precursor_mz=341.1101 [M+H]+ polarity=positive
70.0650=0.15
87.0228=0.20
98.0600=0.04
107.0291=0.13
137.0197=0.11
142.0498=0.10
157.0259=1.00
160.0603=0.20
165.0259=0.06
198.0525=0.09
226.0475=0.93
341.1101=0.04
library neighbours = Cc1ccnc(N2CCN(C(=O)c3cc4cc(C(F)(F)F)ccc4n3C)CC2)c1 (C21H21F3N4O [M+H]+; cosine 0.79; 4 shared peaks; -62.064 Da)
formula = C16H15F3N2O3
fragments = 226.0475 C11H7F3NO+, 198.0525 C10H7F3N+, 142.0498 C6H8NO3+, 98.0600 C5H8NO+, 70.0650 C4H8N+
diagnostic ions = 70.0650 = pyrrolinium (proline/pyrrolidine immonium)
smiles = Cn1c(C(=O)N2CCC(C(=O)O)C2)cc2cc(C(F)(F)F)ccc21
instrument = Orbitrap ID-X, MSn scans merged into one pseudo-MS2
collision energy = merged NCE 20/30/40/60
